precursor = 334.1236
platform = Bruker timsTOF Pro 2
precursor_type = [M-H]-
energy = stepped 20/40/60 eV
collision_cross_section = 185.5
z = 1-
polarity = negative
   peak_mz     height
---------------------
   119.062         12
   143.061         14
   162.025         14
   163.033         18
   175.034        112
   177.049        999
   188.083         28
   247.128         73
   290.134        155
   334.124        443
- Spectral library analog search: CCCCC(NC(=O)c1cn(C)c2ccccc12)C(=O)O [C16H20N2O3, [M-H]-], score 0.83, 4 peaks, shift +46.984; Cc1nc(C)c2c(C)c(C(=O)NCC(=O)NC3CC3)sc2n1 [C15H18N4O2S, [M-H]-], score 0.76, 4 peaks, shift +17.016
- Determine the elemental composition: C16H21N3O3S
- Losses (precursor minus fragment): CO2 (carbon dioxide) to 290.134
- Translate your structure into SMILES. CCCC(C)(NC(=O)c1sc2nc(C)nc(C)c2c1C)C(=O)O
- Assigned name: 2-methyl-2-({2,4,5-trimethylthieno[2,3-d]pyrimidin-6-yl}formamido)pentanoic acid
